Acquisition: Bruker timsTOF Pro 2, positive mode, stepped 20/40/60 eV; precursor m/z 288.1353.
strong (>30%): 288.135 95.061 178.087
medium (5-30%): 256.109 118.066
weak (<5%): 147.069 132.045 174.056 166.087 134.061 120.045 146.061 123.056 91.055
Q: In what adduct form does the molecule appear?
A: [M+H]+
Q: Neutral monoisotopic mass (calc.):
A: 287.1270
Q: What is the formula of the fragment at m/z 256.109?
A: C14H14N3O2+
Q: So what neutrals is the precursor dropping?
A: CH4O (methanol) to 256.109
Q: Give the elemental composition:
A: C15H17N3O3
Q: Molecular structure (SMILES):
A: COC(=O)c1ccc(N(C)C(=O)Cn2cc(C)cn2)cc1
Q: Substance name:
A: methyl 4-[N-methyl-2-(4-methyl-1H-pyrazol-1-yl)acetamido]benzoate
